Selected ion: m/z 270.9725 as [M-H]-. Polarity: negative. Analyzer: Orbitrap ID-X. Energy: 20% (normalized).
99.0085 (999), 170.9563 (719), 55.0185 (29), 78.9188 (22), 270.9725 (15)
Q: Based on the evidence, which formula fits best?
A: C9H9BrN2O3
Q: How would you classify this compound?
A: Organic nitrogen compounds > Organonitrogen compounds > N-arylamides
Q: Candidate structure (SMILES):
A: O=C(O)CCC(=O)Nc1ccc(Br)cn1
Q: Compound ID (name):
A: Bikinin
